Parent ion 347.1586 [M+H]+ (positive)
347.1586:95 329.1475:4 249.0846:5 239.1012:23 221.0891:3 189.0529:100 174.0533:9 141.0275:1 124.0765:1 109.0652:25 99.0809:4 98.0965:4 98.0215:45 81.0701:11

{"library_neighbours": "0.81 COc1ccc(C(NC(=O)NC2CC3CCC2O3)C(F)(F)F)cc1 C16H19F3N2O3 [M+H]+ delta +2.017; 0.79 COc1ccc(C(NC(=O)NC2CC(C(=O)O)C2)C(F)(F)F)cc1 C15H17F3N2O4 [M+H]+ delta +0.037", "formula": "C16H21F3N2O3", "rdbe": "6", "smiles": "COc1ccc(C(NC(=O)NC2CCC(O)CC2)C(F)(F)F)cc1", "instrument": "Bruker timsTOF Pro 2", "collision_energy": "20 eV", "ccs": "179.1"}
